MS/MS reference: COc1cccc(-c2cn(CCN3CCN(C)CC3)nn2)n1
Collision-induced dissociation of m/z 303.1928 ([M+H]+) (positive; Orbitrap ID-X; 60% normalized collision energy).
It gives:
42.0337:21 56.0492:19 58.0649:46 70.0648:100 72.0804:3 82.0648:3 84.0804:92 97.0756:7 98.0835:21 112.0991:8 127.1226:52 143.0601:2
